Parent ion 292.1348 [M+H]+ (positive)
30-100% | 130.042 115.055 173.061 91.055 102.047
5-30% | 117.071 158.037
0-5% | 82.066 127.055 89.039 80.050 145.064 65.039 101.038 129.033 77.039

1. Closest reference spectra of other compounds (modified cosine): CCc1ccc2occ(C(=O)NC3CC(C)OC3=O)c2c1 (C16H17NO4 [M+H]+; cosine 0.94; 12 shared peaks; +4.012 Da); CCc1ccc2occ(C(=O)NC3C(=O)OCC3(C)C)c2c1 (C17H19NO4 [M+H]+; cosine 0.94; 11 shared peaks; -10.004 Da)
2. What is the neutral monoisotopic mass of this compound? 291.1271
3. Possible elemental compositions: C16H18FNO3 (+1.6 ppm), C12H17N7S (+3.1 ppm), C11H22ClN5S (-3.2 ppm); 22 CHNOPSFCl formulas within 10 ppm
4. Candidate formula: C16H18FNO3
5. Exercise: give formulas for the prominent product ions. 130.042 C6H7FO2+, 115.055 C6H8FO+, 102.047 C5H7FO+, 91.055 C4H8FO+, 89.039 C7H5+, 82.066 C5H8N+
6. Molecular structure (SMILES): CCc1ccc2occ(C(=O)N3CC(F)CC3CO)c2c1
7. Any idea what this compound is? [(2S,4S)-1-(5-ethyl-1-benzofuran-3-carbonyl)-4-fluoropyrrolidin-2-yl]methanol
8. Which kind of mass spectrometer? Bruker timsTOF Pro 2
9. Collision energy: 60 eV
10. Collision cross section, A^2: 167.8
